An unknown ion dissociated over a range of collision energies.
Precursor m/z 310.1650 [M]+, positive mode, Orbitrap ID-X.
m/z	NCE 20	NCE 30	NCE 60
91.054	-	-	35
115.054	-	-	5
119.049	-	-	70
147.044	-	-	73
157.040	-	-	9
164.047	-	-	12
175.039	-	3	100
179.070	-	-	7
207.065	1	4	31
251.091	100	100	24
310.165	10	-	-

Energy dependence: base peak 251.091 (C13H15O5+) at low CE -> 175.039 (C10H7O3+) at high CE.
FRAGMENTS	251.091 C13H15O5+; 207.065 C11H11O4+; 175.039 C10H7O3+; 164.047 C9H8O3+; 147.044 C9H7O2+; 119.049 C8H7O+; 91.054 C7H7+
FORMULA	C16H24NO5+
NP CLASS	Shikimates and Phenylpropanoids > Phenylpropanoids (C6-C3)
SMILES	COc1cc(C=CC(=O)OCC[N+](C)(C)C)cc(OC)c1O
NAME	sinapine iodide
